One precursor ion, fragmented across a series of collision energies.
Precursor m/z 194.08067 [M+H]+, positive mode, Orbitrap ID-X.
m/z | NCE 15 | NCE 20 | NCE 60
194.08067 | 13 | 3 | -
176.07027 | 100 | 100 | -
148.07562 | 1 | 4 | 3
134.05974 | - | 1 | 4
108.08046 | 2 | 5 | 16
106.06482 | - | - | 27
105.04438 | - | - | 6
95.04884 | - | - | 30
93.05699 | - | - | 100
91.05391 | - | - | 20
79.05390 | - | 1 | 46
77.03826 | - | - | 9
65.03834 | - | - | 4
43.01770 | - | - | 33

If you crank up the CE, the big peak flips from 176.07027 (C10H10NO2+) to 93.05699 (C6H7N+).
What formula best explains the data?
C10H11NO3
SMILES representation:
OC(=O)c1ccc(C)c(NC(C)=O)c1
Best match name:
3-acetamido-4-methylbenzoic acid
